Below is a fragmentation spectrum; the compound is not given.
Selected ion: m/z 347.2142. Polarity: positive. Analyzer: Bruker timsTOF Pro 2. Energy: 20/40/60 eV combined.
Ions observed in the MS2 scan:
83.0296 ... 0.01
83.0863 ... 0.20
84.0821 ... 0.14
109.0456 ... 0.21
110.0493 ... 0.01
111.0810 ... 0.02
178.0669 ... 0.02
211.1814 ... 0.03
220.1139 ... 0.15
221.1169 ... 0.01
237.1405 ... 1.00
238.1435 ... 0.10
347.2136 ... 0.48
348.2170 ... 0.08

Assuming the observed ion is [M+H]+, M is 347.2142 - 1.0073 = 346.2069 Da.
Elemental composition C20H27FN2O2 (+3.7 ppm, RDBE 8), picked from 27 formulas within 10 ppm.
Explaining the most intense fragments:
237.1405 C13H18FN2O+, loss of C7H10O
220.1139 C13H15FNO+, loss of C7H13NO
109.0456 C7H6F+, loss of C13H22N2O2; fluorobenzyl
84.0821 C5H10N+, loss of C15H18FNO2; tetrahydropyridinium (piperidine type)
83.0863 C6H11+, loss of C14H17FN2O2
Substructures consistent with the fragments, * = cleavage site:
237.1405 *NC1CCN(C(=O)Cc2cccc(F)c2)CC1
220.1139 *C1CCN(C(=O)Cc2cccc(F)c2)CC1
109.0456 *Cc1cccc(F)c1
84.0821 *C1CCN(*)CC1
Everything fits N-{1-[2-(3-fluorophenyl)acetyl]piperidin-4-yl}cyclohexanecarboxamide, C20H27FN2O2, SMILES O=C(NC1CCN(C(=O)Cc2cccc(F)c2)CC1)C1CCCCC1.
